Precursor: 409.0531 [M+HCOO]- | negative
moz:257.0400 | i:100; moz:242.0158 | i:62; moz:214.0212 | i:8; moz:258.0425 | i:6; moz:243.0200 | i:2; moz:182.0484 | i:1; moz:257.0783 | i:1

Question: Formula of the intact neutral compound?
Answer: C16H16N2O4S2
Question: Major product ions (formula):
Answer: 257.0400 C13H9N2O2S-
Question: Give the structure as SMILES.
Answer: COc1ccc(-c2cc3ncn(CCS(C)(=O)=O)c(=O)c3s2)cc1
Question: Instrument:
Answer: Bruker timsTOF Pro 2
Question: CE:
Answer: stepped 20/40/60 eV
Question: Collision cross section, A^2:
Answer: 201.1
